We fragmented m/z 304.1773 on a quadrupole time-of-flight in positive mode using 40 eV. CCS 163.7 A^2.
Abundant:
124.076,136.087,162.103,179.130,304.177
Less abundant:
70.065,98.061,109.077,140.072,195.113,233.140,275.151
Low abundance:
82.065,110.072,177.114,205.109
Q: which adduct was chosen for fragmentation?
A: [M+H]+
Q: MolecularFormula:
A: C15H21N5O2
Q: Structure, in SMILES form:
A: Cc1nccc(N2CCN(C(=O)C3CCC(=O)NC3)CC2)n1
